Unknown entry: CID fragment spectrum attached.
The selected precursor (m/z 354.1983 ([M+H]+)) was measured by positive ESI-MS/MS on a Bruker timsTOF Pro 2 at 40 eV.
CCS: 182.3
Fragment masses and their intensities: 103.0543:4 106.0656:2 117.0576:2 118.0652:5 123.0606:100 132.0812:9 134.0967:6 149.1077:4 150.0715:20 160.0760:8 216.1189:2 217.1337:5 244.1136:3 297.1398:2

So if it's [M+H]+, the molecule itself is 354.1983 - 1.0073 = 353.1910 Da.
formula_candidates=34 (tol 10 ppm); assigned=C21H24FN3O; error=+1.9 ppm; rdbe=11
Annotated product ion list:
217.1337 C13H17N2O+, loss of C8H8FN
160.0760 C10H10NO+, loss of C11H15FN2
150.0715 C9H9FN+, loss of C12H16N2O
149.1077 C9H13N2+, loss of C12H12FNO
134.0967 C9H12N+, loss of C12H13FN2O
132.0812 C9H10N+, loss of C12H15FN2O
123.0606 C8H8F+, loss of C13H17N3O
118.0652 C8H8N+, loss of C13H17FN2O
103.0543 C8H7+, loss of C13H18FN3O
Each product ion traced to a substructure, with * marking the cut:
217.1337 *CC1CC(=O)N(C2CC2)C1c1cccnc1
150.0715 *CNCc1ccc(F)cc1C
149.1077 *C(c1cccnc1)N(*)C1CC1
134.0967 *CNCc1ccc(*)cc1C
Note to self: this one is Cc1cc(F)ccc1CNCC1CC(=O)N(C2CC2)C1c1cccnc1, C21H24FN3O.
Mirror-image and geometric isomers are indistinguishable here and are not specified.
